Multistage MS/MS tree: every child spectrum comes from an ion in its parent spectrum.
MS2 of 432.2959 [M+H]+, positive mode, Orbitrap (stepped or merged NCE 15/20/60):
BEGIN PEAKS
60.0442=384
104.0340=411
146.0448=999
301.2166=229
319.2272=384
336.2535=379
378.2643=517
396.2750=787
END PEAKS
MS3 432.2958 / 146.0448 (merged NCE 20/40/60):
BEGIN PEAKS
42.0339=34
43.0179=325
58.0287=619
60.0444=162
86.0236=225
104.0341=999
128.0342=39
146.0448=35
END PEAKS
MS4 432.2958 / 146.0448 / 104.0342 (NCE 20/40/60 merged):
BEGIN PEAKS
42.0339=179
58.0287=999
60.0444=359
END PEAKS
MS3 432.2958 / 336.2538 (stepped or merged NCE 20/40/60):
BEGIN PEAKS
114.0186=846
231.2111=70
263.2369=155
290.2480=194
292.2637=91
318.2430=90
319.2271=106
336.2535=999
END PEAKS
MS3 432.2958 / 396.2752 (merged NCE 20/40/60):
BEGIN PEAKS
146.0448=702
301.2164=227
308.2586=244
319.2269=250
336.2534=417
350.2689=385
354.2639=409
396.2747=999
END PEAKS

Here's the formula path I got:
C22H42NO7+, minus C17H34O3 gives C5H8NO4+, minus C2H2O gives C3H6NO3+
C22H42NO7+, minus C2H8O4 gives C20H34NO3+
C22H42NO7+, minus H4O2 gives C22H38NO5+
Q: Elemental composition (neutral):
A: C22H41NO7
Q: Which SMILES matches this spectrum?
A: CCCCCCC(O)CCCCCCC=CC(O)C(OC(C)=O)C(O)C(N)C(=O)O
Q: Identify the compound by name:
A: Fumifungin
Q: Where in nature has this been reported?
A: Aspergillus fumigatus
